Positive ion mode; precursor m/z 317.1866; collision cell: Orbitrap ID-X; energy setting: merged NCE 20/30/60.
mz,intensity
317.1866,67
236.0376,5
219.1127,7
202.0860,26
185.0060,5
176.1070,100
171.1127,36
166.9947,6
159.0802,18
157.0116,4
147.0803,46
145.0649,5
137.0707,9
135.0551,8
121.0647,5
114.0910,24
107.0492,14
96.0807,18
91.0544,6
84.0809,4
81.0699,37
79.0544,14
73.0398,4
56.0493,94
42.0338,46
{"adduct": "[M+H]+", "neutral_mass": "316.1787", "formula": "C18H24N2O3", "fragments": "202.0860 C12H12NO2+; 176.1070 C11H14NO+; 171.1127 C8H15N2O2+; 147.0803 C10H11O+; 114.0910 C6H12NO+; 81.0699 C6H9+; 56.0493 C3H6N+; 42.0338 C2H4N+", "smiles": "c1(C2=CCN(C(=O)NC3CCC(O)CC3)CC2)ccc(O)cc1"}
